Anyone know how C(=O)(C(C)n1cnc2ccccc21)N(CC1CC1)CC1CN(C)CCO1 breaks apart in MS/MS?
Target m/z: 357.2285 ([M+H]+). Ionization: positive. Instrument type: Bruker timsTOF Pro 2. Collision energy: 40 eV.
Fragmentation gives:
big peaks (above 30% of base peak) | 112.0763 [C6H10NO+]
mid-size peaks (5-30%) | 114.0920 [C6H12NO+], 173.1079, 84.0813 [C5H10N+], 145.0760 [C9H9N2+], 100.0762 [C5H10NO+], 119.0607 [C7H7N2+], 112.1126 [C7H14N+], 357.2291 [C20H29N4O2+], 185.1284 [C9H17N2O2+], 72.0816 [C4H10N+], 173.0711 [C10H9N2O+]
small peaks (below 5%) | 239.1761 [C13H23N2O2+], 303.1810 [C16H23N4O2+], 131.0613 [C8H7N2+], 86.0968 [C5H12N+]
CCS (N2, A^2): 187.9
